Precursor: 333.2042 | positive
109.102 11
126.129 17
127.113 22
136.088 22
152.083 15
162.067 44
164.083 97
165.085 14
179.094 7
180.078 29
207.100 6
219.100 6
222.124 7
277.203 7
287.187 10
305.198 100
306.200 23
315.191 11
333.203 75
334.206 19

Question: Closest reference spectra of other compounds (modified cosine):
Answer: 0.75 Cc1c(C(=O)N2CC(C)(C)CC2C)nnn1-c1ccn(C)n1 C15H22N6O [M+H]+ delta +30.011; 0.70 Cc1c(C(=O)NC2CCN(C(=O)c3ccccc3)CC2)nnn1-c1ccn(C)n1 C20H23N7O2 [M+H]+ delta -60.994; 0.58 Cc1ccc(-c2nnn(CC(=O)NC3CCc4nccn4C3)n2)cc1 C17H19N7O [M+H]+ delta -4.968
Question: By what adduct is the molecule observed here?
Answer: [M+H]+
Question: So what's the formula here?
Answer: C16H24N6O2
Question: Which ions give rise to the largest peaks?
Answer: 315.191 C16H23N6O+, 127.113 C8H15O+, 126.129 C8H16N+
Question: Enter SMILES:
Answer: Cc1c(C(=O)N2CCCC2(C)CCCO)nnn1-c1ccn(C)n1
Question: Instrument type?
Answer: Bruker timsTOF Pro 2
Question: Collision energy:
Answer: 20 eV
Question: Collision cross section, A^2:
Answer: 183.1
